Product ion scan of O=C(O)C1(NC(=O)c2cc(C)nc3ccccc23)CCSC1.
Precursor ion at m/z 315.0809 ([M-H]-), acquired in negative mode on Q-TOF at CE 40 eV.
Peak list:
big peaks (> 30 %)	142.066
mid-size peaks (5–30 %)	225.104	184.077
small peaks (≤ 5 %)	156.082
